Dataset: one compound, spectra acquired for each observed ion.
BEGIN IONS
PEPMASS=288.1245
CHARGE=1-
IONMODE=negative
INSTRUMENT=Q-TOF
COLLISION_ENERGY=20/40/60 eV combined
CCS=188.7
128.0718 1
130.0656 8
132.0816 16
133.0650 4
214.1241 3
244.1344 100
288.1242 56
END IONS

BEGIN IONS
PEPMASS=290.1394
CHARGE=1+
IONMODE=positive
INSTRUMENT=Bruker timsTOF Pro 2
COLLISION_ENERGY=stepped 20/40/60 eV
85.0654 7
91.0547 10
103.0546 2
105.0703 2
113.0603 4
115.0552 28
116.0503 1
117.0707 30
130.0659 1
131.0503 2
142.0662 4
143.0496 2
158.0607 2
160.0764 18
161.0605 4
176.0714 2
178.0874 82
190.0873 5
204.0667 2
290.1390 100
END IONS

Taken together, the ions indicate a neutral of 289.1318 from 288.1245 as [M-H]-, 289.1321 from 290.1394 as [M+H]+.
Question: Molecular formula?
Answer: C16H19NO4
Question: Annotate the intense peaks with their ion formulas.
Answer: from the [M-H]- precursor, 244.1344 C15H18NO2-; 214.1241 C14H16NO-; 133.0650 C9H9O-; 132.0816 C9H10N-; 130.0656 C9H8N-
Question: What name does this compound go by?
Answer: 2-(oxane-3-carbonyl)-1,2,3,4-tetrahydroisoquinoline-5-carboxylic acid
Question: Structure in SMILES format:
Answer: O=C(O)c1cccc2c1CCN(C(=O)C1CCCOC1)C2
